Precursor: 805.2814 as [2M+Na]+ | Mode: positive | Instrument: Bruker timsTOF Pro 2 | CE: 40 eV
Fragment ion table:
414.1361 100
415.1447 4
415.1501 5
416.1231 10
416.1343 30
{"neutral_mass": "391.1463", "formula": "C20H23ClFN3O2"}
